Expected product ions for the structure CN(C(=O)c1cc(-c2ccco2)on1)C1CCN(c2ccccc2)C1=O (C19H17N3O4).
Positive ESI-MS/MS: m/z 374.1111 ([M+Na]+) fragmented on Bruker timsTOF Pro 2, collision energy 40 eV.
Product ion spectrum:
strong (>30%): 189.1027 [C11H13N2O+]
medium (5-30%): 84.0439 [C4H6NO+] 132.0437 [C8H6NO+] 132.0812 [C9H10N+] 160.0749 [C10H10NO+]
weak (<5%): 68.0499 [C4H6N+] 70.0666 [C4H8N+] 142.0681 158.0607 [C10H8NO+] 184.0696 374.1117 [C19H17N3NaO4+]
